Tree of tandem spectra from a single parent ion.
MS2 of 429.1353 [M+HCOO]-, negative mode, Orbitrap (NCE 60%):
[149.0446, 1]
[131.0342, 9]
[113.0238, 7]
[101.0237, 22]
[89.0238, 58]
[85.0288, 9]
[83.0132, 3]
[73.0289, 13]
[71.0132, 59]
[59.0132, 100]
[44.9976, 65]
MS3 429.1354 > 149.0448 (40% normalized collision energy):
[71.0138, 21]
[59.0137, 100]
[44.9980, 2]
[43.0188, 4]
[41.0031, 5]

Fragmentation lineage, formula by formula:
C14H25N2O13- -(C9H16N2O8)-> C5H9O5-
{"formula": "C13H24N2O11", "np_class": "Alkaloids / Pseudoalkaloids", "smiles": "C[N+]([O-])=NCOC1OC(COC2OCC(O)C(O)C2O)C(O)C(O)C1O", "name": "Macrozamin"}
